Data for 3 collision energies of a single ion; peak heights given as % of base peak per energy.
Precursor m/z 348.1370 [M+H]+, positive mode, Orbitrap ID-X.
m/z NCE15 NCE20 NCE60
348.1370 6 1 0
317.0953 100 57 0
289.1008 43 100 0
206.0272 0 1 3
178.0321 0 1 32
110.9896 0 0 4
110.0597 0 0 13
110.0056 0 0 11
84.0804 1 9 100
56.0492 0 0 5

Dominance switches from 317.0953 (C16H17N2O3S+) to 84.0804 (C5H10N+) across the collision energy range.
1. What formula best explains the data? C17H21N3O3S
2. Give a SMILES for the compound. CNC(=O)C1CCCCN1C(=O)Cc1nc(-c2ccsc2)oc1C
